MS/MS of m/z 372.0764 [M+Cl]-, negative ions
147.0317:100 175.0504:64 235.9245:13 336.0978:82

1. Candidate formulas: C14H22F2NO2PS (-2.1 ppm), C18H15N3O4 (+2.2 ppm), C8H22ClFN5O4P (-3.6 ppm), C10H19F4N3O3S (-3.9 ppm), C8H21F2N5O3S2 (+4.8 ppm); 32 CHNOPSFCl formulas within 5 ppm
2. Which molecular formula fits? C18H15N3O4
3. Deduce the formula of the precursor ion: C18H15ClN3O4-
4. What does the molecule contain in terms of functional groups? amide, ketone, benzene ring, furan
5. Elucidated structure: CC(=O)c1cccc(NC(=O)Cn2nc(-c3ccco3)ccc2=O)c1
6. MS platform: Orbitrap ID-X
7. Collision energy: NCE 15/20/60 merged
